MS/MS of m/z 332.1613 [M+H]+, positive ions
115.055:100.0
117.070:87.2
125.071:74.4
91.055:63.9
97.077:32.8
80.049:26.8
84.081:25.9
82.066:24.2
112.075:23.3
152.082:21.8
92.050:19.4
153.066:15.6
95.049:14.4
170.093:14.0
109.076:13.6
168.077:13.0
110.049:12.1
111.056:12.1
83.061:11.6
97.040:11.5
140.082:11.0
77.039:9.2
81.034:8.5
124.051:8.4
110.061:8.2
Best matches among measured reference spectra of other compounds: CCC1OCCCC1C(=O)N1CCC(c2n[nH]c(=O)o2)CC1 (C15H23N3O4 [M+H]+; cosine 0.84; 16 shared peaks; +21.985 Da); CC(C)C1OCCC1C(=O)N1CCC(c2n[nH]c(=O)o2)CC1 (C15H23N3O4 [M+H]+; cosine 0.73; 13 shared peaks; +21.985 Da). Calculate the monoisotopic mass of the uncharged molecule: 331.1532. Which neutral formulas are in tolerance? C17H21N3O4 (+2.5 ppm), C15H26NO5P (-2.5 ppm), C16H26ClNO4 (-3.1 ppm), C15H23F2N3OS (+3.1 ppm), C11H26ClN3O6 (+9.1 ppm); 44 CHNOPSFCl formulas within 10 ppm. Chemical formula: C17H21N3O4. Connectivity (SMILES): CC(O)(Cc1ccccc1)C(=O)N1CCC(c2n[nH]c(=O)o2)CC1. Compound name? 5-[1-(2-hydroxy-2-methyl-3-phenylpropanoyl)piperidin-4-yl]-2,3-dihydro-1,3,4-oxadiazol-2-one. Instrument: Bruker timsTOF Pro 2. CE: 60 eV. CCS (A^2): 177.8.
